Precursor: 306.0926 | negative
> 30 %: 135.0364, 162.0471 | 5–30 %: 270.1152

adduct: [M+Cl]-
formula: C14H14FN5
fragments: 270.1152 C14H13FN5-; 162.0471 C8H5FN3-
smiles: Cc1c(CNc2ncnc3ccc(F)cc23)cnn1C
instrument: Orbitrap ID-X, MSn scans merged into one pseudo-MS2
collision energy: NCE 15/20/40/60 merged
